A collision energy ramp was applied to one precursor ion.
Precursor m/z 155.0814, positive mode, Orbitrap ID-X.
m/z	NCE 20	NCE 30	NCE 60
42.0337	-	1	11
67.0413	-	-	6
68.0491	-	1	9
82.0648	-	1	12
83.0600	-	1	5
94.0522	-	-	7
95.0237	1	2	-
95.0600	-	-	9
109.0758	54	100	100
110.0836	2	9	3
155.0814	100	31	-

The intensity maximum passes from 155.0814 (C7H11N2O2+) at low energy to 109.0758 (C6H9N2+) at high energy.
Adduct	[M+H]+
Fragments	109.0758 C6H9N2+
Formula	C7H10N2O2
Smiles	c1cc(C(C)C(=O)O)n(C)n1
